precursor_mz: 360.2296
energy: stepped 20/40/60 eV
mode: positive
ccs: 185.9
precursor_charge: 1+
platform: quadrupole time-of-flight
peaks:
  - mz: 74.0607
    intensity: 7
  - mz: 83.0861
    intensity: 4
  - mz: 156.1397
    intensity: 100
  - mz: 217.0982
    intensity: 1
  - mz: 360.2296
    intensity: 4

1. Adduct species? [M+H]+
2. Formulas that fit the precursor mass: C12H31ClFN7O2 (+3.2 ppm), C20H29N3O3 (+4.0 ppm), C16H33F3NO2P (+6.2 ppm), C14H30N7O2P (+6.9 ppm); 27 CHNOPSFCl formulas within 10 ppm
3. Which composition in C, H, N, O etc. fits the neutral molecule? C20H29N3O3
4. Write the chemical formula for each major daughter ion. 156.1397 C9H18NO+; 83.0861 C6H11+; 74.0607 C3H8NO+
5. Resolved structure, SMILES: Cc1cc(C)cc(OCc2noc(CN(CCO)C3CCCCC3)n2)c1
6. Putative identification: 2-[cyclohexyl({3-[(3,5-dimethylphenoxy)methyl]-1,2,4-oxadiazol-5-yl}methyl)amino]ethan-1-ol
